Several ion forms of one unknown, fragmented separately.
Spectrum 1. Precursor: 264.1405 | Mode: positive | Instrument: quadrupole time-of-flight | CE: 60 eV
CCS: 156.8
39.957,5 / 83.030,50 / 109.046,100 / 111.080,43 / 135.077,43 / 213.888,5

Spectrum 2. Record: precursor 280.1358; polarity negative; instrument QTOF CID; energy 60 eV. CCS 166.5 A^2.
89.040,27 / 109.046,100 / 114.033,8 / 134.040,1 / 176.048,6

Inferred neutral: 281.1438 from 264.1405 as [M+H-H2O]+; 281.1431 from 280.1358 as [M-H]-
formula	C15H20FNO3
fragments	from the [M+H-H2O]+ precursor, 111.080 C7H11O+; 109.046 C7H6F+
smiles	CCC(CC)(CC(=O)O)NC(=O)c1ccc(F)cc1C
